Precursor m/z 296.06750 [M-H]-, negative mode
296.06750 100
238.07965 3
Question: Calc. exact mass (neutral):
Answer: 297.0747
Question: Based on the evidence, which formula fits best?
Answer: C13H13F2N3OS
Question: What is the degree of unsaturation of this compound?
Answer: 8
Question: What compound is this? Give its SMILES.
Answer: CCCNc1c(F)cc(C(=O)Nc2nccs2)cc1F
Question: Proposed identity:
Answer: 3,5-difluoro-4-(propylamino)-N-(1,3-thiazol-2-yl)benzamide
Question: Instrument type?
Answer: Orbitrap ID-X
Question: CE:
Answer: 20% (normalized)
